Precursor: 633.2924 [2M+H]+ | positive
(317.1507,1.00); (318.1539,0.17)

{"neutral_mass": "316.1423", "formula": "C17H20N2O4", "rdbe": "9", "instrument": "Bruker timsTOF Pro 2", "collision_energy": "20 eV", "ccs": "231.6"}
